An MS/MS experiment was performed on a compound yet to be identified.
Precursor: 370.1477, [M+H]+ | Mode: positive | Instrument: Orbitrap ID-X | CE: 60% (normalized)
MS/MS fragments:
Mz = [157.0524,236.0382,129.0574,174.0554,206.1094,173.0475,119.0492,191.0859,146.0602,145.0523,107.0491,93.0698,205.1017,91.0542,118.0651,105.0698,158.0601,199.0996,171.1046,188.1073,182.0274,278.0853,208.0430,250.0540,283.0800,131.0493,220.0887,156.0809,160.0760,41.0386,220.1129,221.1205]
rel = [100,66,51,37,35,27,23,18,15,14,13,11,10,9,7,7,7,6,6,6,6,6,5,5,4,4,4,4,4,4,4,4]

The [M+H]+ assignment implies a neutral mass of 370.1477 - 1.0073 = 369.1404 Da.
Entry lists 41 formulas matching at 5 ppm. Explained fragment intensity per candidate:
C21H23NO3S +1.5 ppm, 100%
C16H18F3N5O2 -2.3 ppm, 94%
C17H22F2N3O2P -3.6 ppm, 92%
The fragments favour C21H23NO3S (+1.5 ppm; RDBE 11).
Interpretation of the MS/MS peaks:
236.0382 C11H10NO3S+, loss of C10H14
206.1094 C16H14+, loss of C5H10NO3S
191.0859 C15H11+, loss of C6H13NO3S
107.0491 C7H7O+, loss of C14H17NO2S
93.0698 C7H9+, loss of C14H15NO3S
Structural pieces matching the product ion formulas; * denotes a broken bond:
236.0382 *C1=C(c2ccc(S(C)(=O)=O)cc2)CN(*)C1=O
93.0698 *c1ccc(C)cc1
Which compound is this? Imrecoxib, C21H23NO3S, SMILES CCCN1CC(c2ccc(S(C)(=O)=O)cc2)=C(c2ccc(C)cc2)C1=O.
Ontology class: Phenylpropanoids and polyketides > Stilbenes
